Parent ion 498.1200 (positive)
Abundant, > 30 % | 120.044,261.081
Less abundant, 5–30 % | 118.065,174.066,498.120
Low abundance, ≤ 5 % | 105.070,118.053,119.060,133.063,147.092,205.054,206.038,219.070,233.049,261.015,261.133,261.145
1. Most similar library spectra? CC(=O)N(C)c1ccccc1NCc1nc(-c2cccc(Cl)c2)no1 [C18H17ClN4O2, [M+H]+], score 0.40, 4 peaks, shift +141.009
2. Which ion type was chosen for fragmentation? [M+H]+
3. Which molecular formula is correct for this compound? C22H23N7OS3
4. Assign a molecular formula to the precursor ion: C22H24N7OS3+
5. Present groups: amide, aniline nitrogen, thioether, benzene ring
6. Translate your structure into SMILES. CCn1c(SCC(=O)Nc2nnc(SCc3cccc(C)c3)s2)nnc1-c1ccc(N)cc1
7. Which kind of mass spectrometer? Orbitrap ID-X
8. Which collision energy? stepped or merged NCE 15/20/60
